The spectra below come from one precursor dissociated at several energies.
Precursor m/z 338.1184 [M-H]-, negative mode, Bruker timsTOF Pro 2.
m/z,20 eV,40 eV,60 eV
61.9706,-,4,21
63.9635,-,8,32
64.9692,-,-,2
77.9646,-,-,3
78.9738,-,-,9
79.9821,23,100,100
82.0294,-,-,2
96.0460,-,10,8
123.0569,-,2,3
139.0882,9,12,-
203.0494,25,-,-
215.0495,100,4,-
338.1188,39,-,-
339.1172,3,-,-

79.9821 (H2NO2S-) becomes the base peak at high energy, while 215.0495 (C8H11N2O3S-) holds that role at low energy.
1. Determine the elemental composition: C15H21N3O4S
2. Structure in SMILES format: Cc1noc(C)c1C(C)NS(=O)(=O)N1CCCC1c1ccco1
